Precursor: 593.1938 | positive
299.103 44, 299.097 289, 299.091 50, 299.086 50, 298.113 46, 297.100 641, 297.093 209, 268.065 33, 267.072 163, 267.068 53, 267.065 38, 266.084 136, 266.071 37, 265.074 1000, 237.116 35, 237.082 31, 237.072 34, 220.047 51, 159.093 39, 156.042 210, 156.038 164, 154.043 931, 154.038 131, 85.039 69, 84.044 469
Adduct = [2M+H]+
Formula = C14H17ClN2O3
Rdbe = 7
Smiles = C1CC(=O)NC1C(=O)NCC(OC)c1cccc(Cl)c1
Instrument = Bruker timsTOF Pro 2
Collision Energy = stepped 20/40/60 eV
Ccs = 233.3
